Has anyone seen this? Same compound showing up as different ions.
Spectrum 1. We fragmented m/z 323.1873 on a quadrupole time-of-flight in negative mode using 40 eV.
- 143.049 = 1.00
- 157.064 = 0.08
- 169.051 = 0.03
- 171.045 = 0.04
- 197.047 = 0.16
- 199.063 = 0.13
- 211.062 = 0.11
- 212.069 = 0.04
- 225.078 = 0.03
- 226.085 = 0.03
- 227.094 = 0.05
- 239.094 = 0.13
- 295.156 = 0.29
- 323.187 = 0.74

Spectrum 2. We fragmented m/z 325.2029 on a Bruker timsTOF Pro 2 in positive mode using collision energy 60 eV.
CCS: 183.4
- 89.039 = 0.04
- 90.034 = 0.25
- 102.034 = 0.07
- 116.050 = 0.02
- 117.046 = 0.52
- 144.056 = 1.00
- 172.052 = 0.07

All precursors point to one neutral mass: 324.1946 from 323.1873 as [M-H]-, 324.1956 from 325.2029 as [M+H]+.
Q: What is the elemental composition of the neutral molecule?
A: C19H24N4O
Q: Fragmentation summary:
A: from the [M+H]+ precursor, 172.052 C9H6N3O+; 144.056 C8H6N3+; 90.034 C6H4N+; 89.039 C7H5+
Q: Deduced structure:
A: O=C(c1cccc(-c2ncn[nH]2)c1)N(CC1CCCCC1)C1CC1
